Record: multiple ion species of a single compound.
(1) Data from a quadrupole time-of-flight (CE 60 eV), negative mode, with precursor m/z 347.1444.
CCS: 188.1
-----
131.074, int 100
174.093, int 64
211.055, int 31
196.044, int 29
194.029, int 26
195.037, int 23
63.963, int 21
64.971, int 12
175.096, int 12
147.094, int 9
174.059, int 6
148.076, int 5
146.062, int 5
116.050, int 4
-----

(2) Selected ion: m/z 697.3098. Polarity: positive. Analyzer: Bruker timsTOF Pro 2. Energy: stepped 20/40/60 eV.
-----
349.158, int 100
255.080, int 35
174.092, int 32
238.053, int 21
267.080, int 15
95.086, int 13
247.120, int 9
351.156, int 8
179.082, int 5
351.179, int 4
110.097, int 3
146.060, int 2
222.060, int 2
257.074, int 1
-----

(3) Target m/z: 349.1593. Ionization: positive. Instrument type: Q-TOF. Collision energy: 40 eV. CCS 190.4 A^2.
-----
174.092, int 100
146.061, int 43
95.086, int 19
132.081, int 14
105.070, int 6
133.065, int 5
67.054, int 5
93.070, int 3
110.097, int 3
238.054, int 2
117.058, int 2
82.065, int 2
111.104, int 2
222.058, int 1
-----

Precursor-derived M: 348.1517 from 347.1444 as [M-H]-, 348.1513 from 697.3098 as [2M+H]+, 348.1520 from 349.1593 as [M+H]+.
Q: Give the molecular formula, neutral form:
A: C18H24N2O3S
Q: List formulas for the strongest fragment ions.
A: from the [M+H]+ precursor, 174.092 C11H12NO+, 146.061 C9H8NO+, 132.081 C9H10N+, 105.070 C8H9+, 95.086 C7H11+
Q: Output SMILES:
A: CC(=O)N1CCCc2ccc(S(=O)(=O)NCC3CC=CCC3)cc21
Q: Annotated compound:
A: 1-acetyl-N-[(cyclohex-3-en-1-yl)methyl]-1,2,3,4-tetrahydroquinoline-7-sulfonamide
